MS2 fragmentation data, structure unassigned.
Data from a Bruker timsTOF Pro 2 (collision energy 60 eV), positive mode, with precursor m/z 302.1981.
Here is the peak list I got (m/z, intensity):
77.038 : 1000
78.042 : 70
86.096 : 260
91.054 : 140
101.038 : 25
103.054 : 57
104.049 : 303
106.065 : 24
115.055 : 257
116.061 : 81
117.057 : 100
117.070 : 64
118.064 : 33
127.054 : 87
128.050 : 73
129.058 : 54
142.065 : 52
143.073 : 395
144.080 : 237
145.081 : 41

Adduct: [M+H]+
Formula: C16H23N5O
Smiles: CC(NC(=O)CN(C)C(C)C)c1cn(-c2ccccc2)nn1
Name: 2-[methyl(propan-2-yl)amino]-N-[1-(1-phenyl-1H-1,2,3-triazol-4-yl)ethyl]acetamide
